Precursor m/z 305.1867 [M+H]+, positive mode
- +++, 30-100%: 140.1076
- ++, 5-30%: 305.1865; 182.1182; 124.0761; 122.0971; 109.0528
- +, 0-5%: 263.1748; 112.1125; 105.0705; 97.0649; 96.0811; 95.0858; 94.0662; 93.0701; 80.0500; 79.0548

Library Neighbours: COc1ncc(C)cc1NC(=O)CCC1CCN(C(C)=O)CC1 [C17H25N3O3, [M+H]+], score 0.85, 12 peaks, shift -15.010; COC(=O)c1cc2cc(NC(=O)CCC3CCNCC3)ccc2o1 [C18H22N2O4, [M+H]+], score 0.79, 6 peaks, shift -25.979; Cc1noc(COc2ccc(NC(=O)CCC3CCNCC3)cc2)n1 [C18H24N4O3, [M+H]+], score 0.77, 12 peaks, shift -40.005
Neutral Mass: 304.1787
Candidate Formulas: C10H24N8OS (+0.1 ppm), C17H24N2O3 (+2.4 ppm), C16H29ClO3 (-3.6 ppm), C17H24F4 (-6.5 ppm); 15 CHNOPSFCl formulas within 10 ppm
Formula: C17H24N2O3
Fragments: 140.1076 C8H14NO+, 124.0761 C7H10NO+, 122.0971 C8H12N+
Groups: amide; methoxy; benzene ring; piperidine
Smiles: COc1ccccc1NC(=O)CCC1CCN(C(C)=O)CC1
Instrument: Bruker timsTOF Pro 2
Collision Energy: 20/40/60 eV combined
Ccs: 172.2
